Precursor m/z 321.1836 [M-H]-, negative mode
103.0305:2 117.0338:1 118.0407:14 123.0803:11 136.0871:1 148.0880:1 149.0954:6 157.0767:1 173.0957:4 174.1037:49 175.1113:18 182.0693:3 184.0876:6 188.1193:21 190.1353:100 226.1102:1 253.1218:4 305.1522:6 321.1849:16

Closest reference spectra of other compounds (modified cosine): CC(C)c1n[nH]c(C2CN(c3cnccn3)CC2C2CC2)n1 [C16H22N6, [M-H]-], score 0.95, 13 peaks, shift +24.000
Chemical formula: C18H22N6
Precursor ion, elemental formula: C18H21N6-
Notes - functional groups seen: nitrile, pyridine, pyrrolidine
Elucidated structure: CC(C)c1n[nH]c(C2CN(c3ccc(C#N)nc3)CC2C2CC2)n1
MS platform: Bruker timsTOF Pro 2
Energy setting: 40 eV
Collision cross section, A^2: 186.7
